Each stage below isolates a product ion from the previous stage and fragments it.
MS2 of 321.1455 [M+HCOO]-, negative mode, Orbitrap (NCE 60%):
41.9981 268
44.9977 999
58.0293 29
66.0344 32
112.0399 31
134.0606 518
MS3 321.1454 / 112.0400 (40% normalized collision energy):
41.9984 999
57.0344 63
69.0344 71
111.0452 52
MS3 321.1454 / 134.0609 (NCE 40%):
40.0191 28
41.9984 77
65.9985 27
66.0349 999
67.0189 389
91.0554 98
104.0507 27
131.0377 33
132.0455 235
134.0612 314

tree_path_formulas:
C16H21N2O5-, minus C11H15NO3 gives C5H6NO2-
C16H21N2O5-, minus C8H13NO4 gives C8H8NO-
Q: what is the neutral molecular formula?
C15H20N2O3
Q: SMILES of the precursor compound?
O=C(NCCC1(O)CCC1)Nc1cccc2c1CCO2
